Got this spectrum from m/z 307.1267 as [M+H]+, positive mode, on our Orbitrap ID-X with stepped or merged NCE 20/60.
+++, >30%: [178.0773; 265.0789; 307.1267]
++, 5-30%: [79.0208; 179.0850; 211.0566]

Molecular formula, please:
C19H18N2S
What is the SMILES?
C1=C(c2ccc(-c3ccccc3)cc2)N2CCCCN=C2S1
